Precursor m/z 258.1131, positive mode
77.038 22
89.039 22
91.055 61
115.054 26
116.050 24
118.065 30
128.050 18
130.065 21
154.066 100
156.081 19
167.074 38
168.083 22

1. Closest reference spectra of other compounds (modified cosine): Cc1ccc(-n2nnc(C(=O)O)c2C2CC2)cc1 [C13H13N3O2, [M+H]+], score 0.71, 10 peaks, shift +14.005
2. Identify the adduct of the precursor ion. [M+H]+
3. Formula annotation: C15H15NO3
4. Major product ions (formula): 168.083 C12H10N+, 167.074 C12H9N+, 154.066 C11H8N+, 118.065 C8H8N+, 116.050 C8H6N+, 115.054 C9H7+, 91.055 C7H7+, 89.039 C7H5+
5. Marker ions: 91.055 = benzyl/tropylium; 77.038 = phenyl
6. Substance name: 1-{spiro[2.2]pentane-1-carbonyl}-2,3-dihydro-1H-indole-3-carboxylic acid
7. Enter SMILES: c1ccc2c(c1)N(C(=O)C1CC13CC3)CC2C(=O)O
8. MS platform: Bruker timsTOF Pro 2
9. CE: 60 eV
10. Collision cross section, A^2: 155.3
